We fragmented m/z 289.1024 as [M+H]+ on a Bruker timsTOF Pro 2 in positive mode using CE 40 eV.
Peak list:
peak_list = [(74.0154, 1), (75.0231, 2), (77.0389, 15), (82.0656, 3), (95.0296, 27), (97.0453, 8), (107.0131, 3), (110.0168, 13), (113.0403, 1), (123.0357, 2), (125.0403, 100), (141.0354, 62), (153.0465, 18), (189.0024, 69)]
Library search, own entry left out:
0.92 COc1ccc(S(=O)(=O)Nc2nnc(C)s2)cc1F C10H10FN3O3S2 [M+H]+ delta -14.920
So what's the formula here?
C12H17FN2O3S
Substructures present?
methoxy, primary amine, sulfonamide, benzene ring, piperidine, aryl fluoride
Candidate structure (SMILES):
COc1ccc(S(=O)(=O)N2CCCC(N)C2)cc1F
